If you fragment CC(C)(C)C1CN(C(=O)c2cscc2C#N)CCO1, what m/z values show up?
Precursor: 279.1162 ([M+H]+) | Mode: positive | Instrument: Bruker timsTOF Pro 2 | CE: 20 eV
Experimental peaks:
mz = [209.0381,180.0118,179.0278,135.9857,279.1166,197.0383,223.0541,83.0863]
I = [1.00,0.64,0.34,0.24,0.22,0.15,0.15,0.06]
label = ["C9H9N2O2S+","C8H6NO2S+","C8H7N2OS+","C6H2NOS+","C14H19N2O2S+","C8H9N2O2S+","C10H11N2O2S+","C6H11+"]
